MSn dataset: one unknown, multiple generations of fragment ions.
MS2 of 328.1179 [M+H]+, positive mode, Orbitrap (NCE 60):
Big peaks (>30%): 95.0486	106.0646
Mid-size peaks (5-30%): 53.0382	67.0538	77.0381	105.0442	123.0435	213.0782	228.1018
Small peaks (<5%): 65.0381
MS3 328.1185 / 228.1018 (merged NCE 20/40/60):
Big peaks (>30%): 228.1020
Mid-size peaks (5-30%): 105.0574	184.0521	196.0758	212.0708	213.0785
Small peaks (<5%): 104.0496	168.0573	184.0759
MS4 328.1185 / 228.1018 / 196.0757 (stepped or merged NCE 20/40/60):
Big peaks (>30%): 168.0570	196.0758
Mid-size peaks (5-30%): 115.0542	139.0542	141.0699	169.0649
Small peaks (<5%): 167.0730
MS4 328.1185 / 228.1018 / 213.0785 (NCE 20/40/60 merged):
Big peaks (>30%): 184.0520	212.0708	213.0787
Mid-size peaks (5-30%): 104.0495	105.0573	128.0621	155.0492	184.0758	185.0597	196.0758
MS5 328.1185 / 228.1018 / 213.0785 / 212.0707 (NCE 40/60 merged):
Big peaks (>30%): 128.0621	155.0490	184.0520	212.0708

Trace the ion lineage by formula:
C18H18NO5+, minus C4H4O3 gives C14H14NO2+, minus CH4O gives C13H10NO+
C18H18NO5+, minus C4H4O3 gives C14H14NO2+, minus CH3 gives C13H11NO2+, minus H gives C13H10NO2+
Proposed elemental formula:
C18H17NO5
Translate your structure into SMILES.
COc1ccccc1Oc1ccc(N2CC(C(=O)O)CC2=O)cc1
